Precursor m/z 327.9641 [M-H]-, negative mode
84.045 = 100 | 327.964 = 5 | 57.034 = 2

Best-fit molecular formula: C12H12BrNO3S
Translate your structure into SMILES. CC(=O)N1C(C(=O)O)CSC1c1cccc(Br)c1
MS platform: Orbitrap ID-X
Energy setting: NCE 20%
